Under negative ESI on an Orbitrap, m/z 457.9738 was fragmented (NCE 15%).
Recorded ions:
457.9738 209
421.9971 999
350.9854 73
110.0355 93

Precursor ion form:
[M+Cl]-
What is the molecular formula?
C17H12Cl3N5O2
Best-matching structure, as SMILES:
NC(=O)c1nnn(Cc2cc(Cl)c(C(=O)c3ccc(Cl)cc3)c(Cl)c2)c1N
Identity:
Carboxyamidotriazole
